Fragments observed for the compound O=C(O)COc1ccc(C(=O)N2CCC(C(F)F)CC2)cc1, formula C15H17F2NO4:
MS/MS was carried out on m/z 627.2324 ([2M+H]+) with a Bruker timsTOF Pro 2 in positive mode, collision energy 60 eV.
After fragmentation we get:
162.067:0.03 "C10H10O2+" / 162.073:0.07 "C7H10F2NO+" / 179.034:0.85 "C9H7O4+" / 314.120:1.00 "C15H18F2NO4+"
